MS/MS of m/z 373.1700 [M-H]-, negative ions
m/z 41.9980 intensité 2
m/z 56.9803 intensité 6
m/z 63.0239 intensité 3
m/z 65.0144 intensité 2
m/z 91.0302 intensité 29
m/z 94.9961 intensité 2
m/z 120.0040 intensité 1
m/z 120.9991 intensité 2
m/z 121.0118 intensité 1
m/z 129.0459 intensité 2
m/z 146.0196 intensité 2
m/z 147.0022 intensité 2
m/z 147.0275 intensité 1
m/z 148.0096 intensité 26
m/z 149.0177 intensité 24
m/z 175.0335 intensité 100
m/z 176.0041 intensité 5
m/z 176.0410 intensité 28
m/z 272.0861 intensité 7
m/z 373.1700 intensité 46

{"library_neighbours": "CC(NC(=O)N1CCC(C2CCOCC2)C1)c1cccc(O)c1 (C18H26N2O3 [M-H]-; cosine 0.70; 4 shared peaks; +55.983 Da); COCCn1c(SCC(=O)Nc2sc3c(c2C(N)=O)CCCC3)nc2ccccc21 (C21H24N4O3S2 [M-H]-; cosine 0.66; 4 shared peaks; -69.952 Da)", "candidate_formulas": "C19H26N4O2S (-1.0 ppm), C20H32Cl2O2 (-1.8 ppm), C14H26F4N4OS (+2.5 ppm); 40 CHNOPSFCl formulas within 5 ppm", "formula": "C19H26N4O2S", "fragments": "272.0861 C14H14N3OS-, 149.0177 C7H5N2S-, 148.0096 C7H4N2S-", "groups": "amide, tertiary amine, morpholine, thiophene, pyrazole", "smiles": "CC(NC(=O)c1ccc(-c2ccn[nH]2)s1)C1(N2CCOCC2)CCCC1", "instrument": "Orbitrap ID-X, MSn scans merged into one pseudo-MS2", "collision_energy": "stepped or merged NCE 20/40/45/60"}
